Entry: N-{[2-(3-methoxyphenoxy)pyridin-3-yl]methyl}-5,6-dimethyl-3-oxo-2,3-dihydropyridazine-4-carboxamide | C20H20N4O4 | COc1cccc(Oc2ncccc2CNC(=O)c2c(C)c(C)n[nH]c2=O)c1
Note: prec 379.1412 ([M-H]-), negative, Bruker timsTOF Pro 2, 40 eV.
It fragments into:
dominant (above 30% of base peak) | 123.0549 [C6H7N2O-]
intermediate (5-30%) | 95.0614 [C5H7N2-] 108.0215 148.0514 [C7H6N3O-] 200.0718 [C12H10NO2-] 379.1427 [C20H19N4O4-]
minor (below 5%) | 185.0480
Collision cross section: 191.7
